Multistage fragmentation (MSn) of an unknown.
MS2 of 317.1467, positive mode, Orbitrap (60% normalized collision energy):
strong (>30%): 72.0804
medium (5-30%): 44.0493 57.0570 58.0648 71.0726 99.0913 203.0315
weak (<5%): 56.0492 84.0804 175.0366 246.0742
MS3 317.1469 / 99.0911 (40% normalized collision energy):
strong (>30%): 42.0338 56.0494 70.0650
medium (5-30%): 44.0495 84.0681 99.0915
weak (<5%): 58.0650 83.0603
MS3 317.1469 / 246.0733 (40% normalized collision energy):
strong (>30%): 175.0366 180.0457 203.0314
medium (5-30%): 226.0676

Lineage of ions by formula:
C15H20F3N2O2+, minus C10H9F3O2 gives C5H11N2+
C15H20F3N2O2+, minus C4H9N gives C11H11F3NO2+
Adduct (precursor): [M+H]+. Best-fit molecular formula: C15H19F3N2O2. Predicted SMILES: CCN1CCN(Cc2ccc(C(=O)O)cc2C(F)(F)F)CC1.
